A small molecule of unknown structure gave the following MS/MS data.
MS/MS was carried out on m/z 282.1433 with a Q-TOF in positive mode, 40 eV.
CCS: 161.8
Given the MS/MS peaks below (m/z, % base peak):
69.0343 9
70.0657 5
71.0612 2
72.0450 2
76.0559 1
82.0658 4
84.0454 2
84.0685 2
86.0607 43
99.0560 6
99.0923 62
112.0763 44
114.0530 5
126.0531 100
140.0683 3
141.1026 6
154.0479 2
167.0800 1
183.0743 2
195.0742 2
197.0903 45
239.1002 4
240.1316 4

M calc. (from [M+H]+): 282.1433 - 1.0073 = 281.1360 Da
Taking C11H18F3N3O2 from the 14 candidates at 10 ppm (+3.2 ppm error, RDBE 3).
Fragment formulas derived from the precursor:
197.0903 C7H12F3N2O+, loss of C4H7NO
126.0531 C4H7F3N+, loss of C7H12N2O2
112.0763 C6H10NO+, loss of C5H9F3N2O
99.0923 C5H11N2+, loss of C6H8F3NO2
86.0607 C4H8NO+, loss of C7H11F3N2O
Explained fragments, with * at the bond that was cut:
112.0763 *CCNC(=O)CC(*)C
What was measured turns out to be CC1CC(=O)NCCN1CC(=O)N(C)CC(F)(F)F, i.e. C11H18F3N3O2.
